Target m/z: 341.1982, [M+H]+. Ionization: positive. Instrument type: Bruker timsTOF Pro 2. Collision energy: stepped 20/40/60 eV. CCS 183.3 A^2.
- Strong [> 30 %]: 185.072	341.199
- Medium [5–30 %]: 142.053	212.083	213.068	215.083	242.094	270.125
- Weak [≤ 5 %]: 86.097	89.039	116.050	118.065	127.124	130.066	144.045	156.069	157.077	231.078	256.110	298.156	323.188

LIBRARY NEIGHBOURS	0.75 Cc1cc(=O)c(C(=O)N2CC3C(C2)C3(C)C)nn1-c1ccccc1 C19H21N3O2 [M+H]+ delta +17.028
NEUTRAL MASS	340.1899
FORMULA	C19H24N4O2
FRAGMENTS	270.125 C15H16N3O2+, 213.068 C12H9N2O2+, 185.072 C11H9N2O+
SMILES	CCN1CCCN(C(=O)c2nn(-c3ccccc3)c(C)cc2=O)CC1
